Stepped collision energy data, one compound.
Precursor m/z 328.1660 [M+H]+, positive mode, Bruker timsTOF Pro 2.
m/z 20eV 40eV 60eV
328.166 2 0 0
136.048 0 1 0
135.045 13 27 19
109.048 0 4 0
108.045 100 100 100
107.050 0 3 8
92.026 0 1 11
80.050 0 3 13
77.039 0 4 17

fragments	135.045 C8H7O2+, 108.045 C6H6NO+, 80.050 C5H6N+, 77.039 C6H5+
formula	C18H21N3O3
smiles	COc1ccc(C(=O)N2CCN(C(=O)c3ccn(C)c3)CC2)cc1
